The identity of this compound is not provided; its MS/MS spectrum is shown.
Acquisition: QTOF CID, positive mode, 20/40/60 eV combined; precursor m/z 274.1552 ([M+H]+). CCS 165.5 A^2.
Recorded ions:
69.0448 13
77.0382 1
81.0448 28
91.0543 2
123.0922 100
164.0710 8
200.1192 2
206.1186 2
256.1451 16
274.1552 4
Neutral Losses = H2O (water) to 256.1451
Formula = C15H19N3O2
Smiles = Cc1cc(NC(C)CCn2cccn2)cc(C(=O)O)c1
Name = 3-methyl-5-{[4-(1H-pyrazol-1-yl)butan-2-yl]amino}benzoic acid
